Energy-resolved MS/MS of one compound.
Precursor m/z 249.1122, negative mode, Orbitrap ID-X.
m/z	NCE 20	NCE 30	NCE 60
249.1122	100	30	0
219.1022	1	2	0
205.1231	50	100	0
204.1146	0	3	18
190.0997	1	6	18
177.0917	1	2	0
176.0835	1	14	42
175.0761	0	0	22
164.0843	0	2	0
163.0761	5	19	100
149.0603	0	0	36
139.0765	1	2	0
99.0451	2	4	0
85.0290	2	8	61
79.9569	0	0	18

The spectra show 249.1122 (C14H17O4-) as the strongest signal at low energy, with 163.0761 (C10H11O2-) taking its place at high energy.
Question: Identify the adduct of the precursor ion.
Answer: [M-H]-
Question: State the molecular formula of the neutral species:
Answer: C14H18O4
Question: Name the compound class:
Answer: 1-benzopyrans
Question: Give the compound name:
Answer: Trolox
Question: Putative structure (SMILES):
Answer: C1(C)(C(=O)O)CCc2c(C)c(O)c(C)c(C)c2O1
